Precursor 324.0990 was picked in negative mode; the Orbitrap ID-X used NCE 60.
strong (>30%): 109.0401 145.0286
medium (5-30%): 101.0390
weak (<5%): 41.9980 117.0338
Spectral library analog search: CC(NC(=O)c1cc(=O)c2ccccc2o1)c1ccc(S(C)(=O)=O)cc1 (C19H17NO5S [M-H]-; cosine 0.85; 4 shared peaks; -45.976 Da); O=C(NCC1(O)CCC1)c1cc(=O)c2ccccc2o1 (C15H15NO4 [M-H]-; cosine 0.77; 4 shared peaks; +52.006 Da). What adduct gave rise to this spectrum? [M-H]-. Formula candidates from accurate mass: C17H15N3O4 (+0.1 ppm), C12H18F3N3O2S (-2.8 ppm), C11H16N7O3P (+3.2 ppm); 30 CHNOPSFCl formulas within 5 ppm. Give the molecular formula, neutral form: C17H15N3O4. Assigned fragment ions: 109.0401 C5H5N2O-; 101.0390 C8H5-; 41.9980 CNO-. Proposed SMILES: Cc1ccc(=O)n(CCNC(=O)c2cc(=O)c3ccccc3o2)n1.
